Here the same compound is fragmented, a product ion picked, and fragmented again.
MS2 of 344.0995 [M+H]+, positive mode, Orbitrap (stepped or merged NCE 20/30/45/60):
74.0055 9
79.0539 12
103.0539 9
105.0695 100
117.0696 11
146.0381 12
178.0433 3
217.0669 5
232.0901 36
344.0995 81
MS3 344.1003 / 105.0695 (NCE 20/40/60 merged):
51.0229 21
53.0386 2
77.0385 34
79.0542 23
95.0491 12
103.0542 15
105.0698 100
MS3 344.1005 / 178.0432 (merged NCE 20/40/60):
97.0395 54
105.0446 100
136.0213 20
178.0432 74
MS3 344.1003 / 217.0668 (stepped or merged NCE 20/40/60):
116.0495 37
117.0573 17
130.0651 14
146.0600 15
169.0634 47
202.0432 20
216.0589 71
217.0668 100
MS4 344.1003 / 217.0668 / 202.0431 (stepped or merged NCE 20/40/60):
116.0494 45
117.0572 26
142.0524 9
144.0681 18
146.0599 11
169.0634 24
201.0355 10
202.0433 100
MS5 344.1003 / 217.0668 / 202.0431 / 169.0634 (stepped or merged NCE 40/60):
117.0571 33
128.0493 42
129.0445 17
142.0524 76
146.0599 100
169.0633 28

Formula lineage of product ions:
C16H18N5S2+, minus C8H9N5S2 gives C8H9+
C16H18N5S2+, minus C5H7N2S gives C11H11N3S+, minus CH3 gives C10H8N3S+, minus HS gives C10H7N3+
Question: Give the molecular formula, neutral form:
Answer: C16H17N5S2
Question: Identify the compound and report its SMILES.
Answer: CSc1nnc(CSc2ncccn2)n1CCc1ccccc1
